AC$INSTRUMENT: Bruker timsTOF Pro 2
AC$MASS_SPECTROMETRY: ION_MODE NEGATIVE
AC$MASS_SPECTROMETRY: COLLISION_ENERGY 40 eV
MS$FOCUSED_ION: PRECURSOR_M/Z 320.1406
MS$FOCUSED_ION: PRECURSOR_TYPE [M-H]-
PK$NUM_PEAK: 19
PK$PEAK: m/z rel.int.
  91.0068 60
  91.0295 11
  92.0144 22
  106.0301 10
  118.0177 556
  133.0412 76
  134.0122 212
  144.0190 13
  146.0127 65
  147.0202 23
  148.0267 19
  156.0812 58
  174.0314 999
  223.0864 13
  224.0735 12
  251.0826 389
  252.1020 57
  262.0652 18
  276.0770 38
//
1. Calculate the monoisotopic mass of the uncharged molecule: 321.1477
2. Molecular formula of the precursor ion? C19H18N3O2-
3. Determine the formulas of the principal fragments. 276.0770 C16H10N3O2-; 174.0314 C8H4N3O2-; 156.0812 C11H10N-; 146.0127 C7H2N2O2-; 133.0412 C7H5N2O-; 118.0177 C6H2N2O-
4. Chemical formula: C19H19N3O2
5. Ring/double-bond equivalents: 12
6. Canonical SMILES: Cc1noc2ncc(C(=O)NCC3(c4ccccc4)CCC3)cc12
7. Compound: 3-methyl-N-[(1-phenylcyclobutyl)methyl]-[1,2]oxazolo[5,4-b]pyridine-5-carboxamide
